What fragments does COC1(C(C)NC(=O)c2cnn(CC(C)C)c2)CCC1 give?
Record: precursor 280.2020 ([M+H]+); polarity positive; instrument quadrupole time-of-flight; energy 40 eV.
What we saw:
DOMINANT [>30%]: 95.025	151.087.
